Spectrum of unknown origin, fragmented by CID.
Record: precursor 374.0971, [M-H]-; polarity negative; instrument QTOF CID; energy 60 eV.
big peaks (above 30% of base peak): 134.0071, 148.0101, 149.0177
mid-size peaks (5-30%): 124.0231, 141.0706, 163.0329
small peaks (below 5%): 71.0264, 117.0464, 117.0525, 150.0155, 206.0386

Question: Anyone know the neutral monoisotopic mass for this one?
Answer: 375.1041
Question: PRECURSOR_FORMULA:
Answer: C21H16N3O2S-
Question: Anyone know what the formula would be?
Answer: C21H17N3O2S
Question: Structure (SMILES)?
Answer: c1ccc2sc(NC(=O)CNC(=O)Cc3cccc4ccccc34)nc2c1
